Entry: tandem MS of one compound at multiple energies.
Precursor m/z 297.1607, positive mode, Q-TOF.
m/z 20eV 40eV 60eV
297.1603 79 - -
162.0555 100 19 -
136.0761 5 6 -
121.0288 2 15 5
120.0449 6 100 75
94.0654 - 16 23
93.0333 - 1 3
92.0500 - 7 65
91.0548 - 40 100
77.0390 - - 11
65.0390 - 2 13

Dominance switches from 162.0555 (C9H8NO2+) to 91.0548 (C7H7+) across the collision energy range.
1. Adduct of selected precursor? [M+H]+
2. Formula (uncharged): C18H20N2O2
3. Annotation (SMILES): CC(=O)Nc1ccc(C(=O)NCCCc2ccccc2)cc1
